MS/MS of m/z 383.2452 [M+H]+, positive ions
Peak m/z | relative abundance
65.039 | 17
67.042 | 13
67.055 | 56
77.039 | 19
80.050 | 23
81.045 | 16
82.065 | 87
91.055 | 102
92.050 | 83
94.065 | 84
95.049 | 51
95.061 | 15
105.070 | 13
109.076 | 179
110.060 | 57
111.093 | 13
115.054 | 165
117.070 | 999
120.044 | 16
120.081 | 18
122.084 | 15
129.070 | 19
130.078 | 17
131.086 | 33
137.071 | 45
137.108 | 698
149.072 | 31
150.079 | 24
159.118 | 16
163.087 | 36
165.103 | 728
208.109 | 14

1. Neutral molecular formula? C22H30N4O2
2. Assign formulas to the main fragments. 165.103 C9H13N2O+; 137.108 C8H13N2+; 117.070 C9H9+; 115.054 C9H7+; 109.076 C6H9N2+
3. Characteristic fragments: 91.055 = benzyl/tropylium
4. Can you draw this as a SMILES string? CCc1n[nH]c(=O)c(CNC(=O)NC2c3ccccc3CCCC2C)c1CC
5. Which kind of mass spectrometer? Bruker timsTOF Pro 2
6. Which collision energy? 60 eV
7. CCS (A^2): 192.8
